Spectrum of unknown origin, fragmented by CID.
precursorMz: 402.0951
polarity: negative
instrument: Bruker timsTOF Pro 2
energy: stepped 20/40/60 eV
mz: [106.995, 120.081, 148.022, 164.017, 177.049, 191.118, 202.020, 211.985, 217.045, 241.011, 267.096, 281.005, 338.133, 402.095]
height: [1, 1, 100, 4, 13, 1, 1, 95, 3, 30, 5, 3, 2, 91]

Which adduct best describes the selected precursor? [M-H]-
Formula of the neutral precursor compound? C19H21N3O3S2
Tentative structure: CCc1ccccc1NC(=O)CN(C)S(=O)(=O)c1ccc2nc(C)sc2c1
Name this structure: N-(2-ethylphenyl)-2-(N-methyl-2-methyl-1,3-benzothiazole-6-sulfonamido)acetamide
